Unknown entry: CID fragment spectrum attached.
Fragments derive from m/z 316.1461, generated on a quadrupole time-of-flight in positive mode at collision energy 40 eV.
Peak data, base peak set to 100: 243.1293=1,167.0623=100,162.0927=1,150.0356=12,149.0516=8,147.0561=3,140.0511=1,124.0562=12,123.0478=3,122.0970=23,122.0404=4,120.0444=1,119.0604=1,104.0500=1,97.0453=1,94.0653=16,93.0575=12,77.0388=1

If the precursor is [M+H]+, then M = 316.1461 - 1.0073 = 315.1388 Da.
Formula: C17H18FN3O2, +1.6 ppm, RDBE 10 (one of 34 candidates at 10 ppm).
Fragment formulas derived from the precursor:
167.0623 C8H8FN2O+, loss of C9H11NO
150.0356 C8H5FNO+, loss of C9H14N2O
149.0516 C8H6FN2+, loss of C9H13NO2
124.0562 C7H7FN+, loss of C10H12N2O2
122.0970 C8H12N+, loss of C9H7FN2O2
122.0404 C7H5FN+, loss of C10H14N2O2
94.0653 C6H8N+, loss of C11H11FN2O2
93.0575 C6H7N+, loss of C11H12FN2O2
Confirmed: NC(=O)c1cc(NCC(=O)N(CC)c2ccccc2)ccc1F (C17H18FN3O2).
